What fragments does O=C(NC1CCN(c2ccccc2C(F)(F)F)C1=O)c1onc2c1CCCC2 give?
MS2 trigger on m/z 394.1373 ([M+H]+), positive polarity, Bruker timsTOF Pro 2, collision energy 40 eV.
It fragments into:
122.061[9],127.036[11],150.056[25],154.047[100],172.038[10],174.053[76],180.063[22],188.051[21],200.069[18],208.058[91],228.064[77],316.109[12]
